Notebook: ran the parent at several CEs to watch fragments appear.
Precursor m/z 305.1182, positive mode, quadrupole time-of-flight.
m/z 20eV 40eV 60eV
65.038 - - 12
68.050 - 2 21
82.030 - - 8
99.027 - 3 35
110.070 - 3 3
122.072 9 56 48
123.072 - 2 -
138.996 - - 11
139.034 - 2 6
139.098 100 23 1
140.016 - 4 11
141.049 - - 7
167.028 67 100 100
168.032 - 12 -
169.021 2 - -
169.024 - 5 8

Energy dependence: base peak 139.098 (C6H11N4+) at low CE -> 167.028 (C7H7N2OS+) at high CE.
Question: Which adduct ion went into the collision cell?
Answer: [M+H]+
Question: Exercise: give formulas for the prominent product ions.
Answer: 167.028 C7H7N2OS+; 139.098 C6H11N4+; 138.996 C5H3N2OS+; 122.072 C6H8N3+
Question: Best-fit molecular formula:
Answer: C13H16N6OS
Question: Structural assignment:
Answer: O=C(NCc1nc(C2CC2)n[nH]1)Nc1nc2c(s1)CCC2
